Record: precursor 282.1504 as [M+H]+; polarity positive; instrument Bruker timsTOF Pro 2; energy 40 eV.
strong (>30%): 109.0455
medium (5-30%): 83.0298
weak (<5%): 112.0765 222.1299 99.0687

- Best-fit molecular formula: C15H20FNO3
- Product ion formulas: 109.0455 C7H6F+
- Rings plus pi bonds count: 6
- Identify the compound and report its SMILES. COC(=O)CN(Cc1cccc(F)c1)CC1CCCO1
